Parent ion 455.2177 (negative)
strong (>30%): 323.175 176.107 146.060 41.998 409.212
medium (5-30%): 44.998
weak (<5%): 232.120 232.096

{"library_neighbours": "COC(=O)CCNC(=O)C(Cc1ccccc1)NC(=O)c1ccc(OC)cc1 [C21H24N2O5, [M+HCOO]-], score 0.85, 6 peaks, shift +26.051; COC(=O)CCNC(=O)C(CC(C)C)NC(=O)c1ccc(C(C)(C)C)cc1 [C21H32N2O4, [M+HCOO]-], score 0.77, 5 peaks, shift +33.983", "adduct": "[M+HCOO]-", "neutral_mass": "410.2206", "candidate_formulas": "C19H30F4N2O3 (+0.6 ppm), C25H31FN2S (+0.7 ppm), C18H39N2O2PS2 (+1.1 ppm), C24H30N2O4 (-2.6 ppm), C16H32ClFN6O3 (-3.3 ppm); 41 CHNOPSFCl formulas within 5 ppm", "formula": "C24H30N2O4", "fragments": "409.212 C24H29N2O4-, 323.175 C20H23N2O2-, 176.107 C11H14NO-, 146.060 C9H8NO-, 44.998 CHO2-, 41.998 CNO-", "smiles": "COC(=O)CCNC(=O)C(Cc1ccccc1)NC(=O)c1ccc(C(C)(C)C)cc1", "instrument": "Orbitrap ID-X, MSn scans merged into one pseudo-MS2", "collision_energy": "merged NCE 15/20/40/60"}
